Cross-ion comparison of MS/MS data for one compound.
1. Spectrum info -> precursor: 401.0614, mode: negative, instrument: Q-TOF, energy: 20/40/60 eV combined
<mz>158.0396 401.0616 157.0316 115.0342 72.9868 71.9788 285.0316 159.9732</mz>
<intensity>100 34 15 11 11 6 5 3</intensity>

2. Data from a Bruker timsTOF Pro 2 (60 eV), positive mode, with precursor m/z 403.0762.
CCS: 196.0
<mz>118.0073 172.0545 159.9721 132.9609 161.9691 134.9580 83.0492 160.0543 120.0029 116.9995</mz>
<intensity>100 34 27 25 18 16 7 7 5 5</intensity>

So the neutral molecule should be 402.0687 from 401.0614 as [M-H]-; 402.0689 from 403.0762 as [M+H]+.
1. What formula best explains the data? C16H20Cl2N4O2S
2. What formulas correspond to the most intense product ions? from the [M+H]+ precursor, 172.0545 C6H10N3OS+, 160.0543 C5H10N3OS+, 159.9721 C6H4Cl2N+, 118.0073 C2H4N3OS+, 83.0492 C5H7O+
3. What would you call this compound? N-(2,5-dichlorophenyl)-2-[(5-hydroxy-4-propyl-4H-1,2,4-triazol-3-yl)sulfanyl]-3-methylbutanamide
4. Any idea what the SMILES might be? CCCn1c(O)nnc1SC(C(=O)Nc1cc(Cl)ccc1Cl)C(C)C
